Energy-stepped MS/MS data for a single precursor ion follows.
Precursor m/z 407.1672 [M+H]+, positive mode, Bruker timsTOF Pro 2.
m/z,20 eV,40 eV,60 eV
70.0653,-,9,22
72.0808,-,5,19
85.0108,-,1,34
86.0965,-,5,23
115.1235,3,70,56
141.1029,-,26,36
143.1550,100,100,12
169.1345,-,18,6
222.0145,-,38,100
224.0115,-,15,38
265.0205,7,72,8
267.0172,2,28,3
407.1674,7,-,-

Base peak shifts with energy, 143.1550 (C8H19N2+) first, then 222.0145 (C11H9ClNS+) at the top of the ramp.
FRAGMENTS	265.0205 C12H10ClN2OS+, 222.0145 C11H9ClNS+, 169.1345 C9H17N2O+, 143.1550 C8H19N2+, 141.1029 C7H13N2O+, 115.1235 C6H15N2+, 86.0965 C5H12N+, 72.0808 C4H10N+
FORMULA	C20H27ClN4OS
SMILES	CCN(CC)C1CCN(C(=O)NCCc2csc(-c3ccc(Cl)cc3)n2)C1
